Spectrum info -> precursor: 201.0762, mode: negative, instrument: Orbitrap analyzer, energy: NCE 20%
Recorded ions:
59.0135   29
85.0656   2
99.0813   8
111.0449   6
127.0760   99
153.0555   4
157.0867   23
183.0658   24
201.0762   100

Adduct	[M-H]-
Diagnostic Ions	59.0135 = acetate or sugar cross-ring ion
Formula	C9H14O5
Rdbe	3
Smiles	CCC(C)(O)C1(C(=O)O)COC(=O)C1
